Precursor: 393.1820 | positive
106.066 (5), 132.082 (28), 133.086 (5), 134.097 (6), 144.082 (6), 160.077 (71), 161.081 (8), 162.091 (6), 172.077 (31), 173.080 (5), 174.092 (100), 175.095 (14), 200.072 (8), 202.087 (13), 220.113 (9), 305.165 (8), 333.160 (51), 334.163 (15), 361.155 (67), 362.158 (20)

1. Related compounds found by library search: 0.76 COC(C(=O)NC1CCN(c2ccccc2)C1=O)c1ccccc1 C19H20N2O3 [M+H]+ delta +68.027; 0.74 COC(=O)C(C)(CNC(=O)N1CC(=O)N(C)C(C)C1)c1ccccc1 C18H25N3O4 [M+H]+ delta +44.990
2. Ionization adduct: [M+H]+
3. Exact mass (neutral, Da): 392.1736
4. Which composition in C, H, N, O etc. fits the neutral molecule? C23H24N2O4
5. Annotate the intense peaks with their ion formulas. 361.155 C22H21N2O3+, 333.160 C21H21N2O2+, 174.092 C11H12NO+, 172.077 C11H10NO+, 160.077 C10H10NO+
6. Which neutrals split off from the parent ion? CH4O (methanol) to 361.155
7. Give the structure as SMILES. C1CCc2c(C(=O)OC)cccc2N1C(=O)Cc1ccc(N2CCCC2=O)cc1
8. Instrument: Bruker timsTOF Pro 2
9. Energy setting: 40 eV
10. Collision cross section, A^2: 188.7
